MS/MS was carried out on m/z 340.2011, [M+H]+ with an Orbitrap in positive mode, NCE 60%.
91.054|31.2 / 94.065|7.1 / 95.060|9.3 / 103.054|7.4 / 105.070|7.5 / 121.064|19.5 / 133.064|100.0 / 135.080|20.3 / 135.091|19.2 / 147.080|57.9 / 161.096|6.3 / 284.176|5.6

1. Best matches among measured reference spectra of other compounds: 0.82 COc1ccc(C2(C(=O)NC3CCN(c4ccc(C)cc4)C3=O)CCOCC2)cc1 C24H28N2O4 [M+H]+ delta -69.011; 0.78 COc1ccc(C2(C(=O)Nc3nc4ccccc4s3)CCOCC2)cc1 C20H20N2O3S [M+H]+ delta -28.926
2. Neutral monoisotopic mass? 339.1947
3. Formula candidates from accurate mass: C15H26ClN7 (0.0 ppm), C12H29N5O4S (-0.6 ppm), C13H22FN9O (+2.0 ppm), C20H25N3O2 (-2.5 ppm); 14 CHNOPSFCl formulas within 5 ppm
4. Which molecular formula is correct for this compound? C20H25N3O2
5. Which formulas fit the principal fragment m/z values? 147.080 C10H11O+, 133.064 C9H9O+, 91.054 C7H7+
6. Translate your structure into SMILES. COc1ccc(C2(C(=O)N3CCC(c4cnn(C)c4)C3)CCC2)cc1
